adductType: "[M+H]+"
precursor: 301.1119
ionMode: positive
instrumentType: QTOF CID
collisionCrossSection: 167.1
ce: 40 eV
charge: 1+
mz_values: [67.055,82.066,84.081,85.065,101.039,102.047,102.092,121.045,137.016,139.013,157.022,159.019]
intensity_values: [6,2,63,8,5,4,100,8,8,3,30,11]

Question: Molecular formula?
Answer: C14H18ClFN2O2
Question: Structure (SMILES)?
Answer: CC(NC(=O)N1CCCC1CO)c1c(F)cccc1Cl
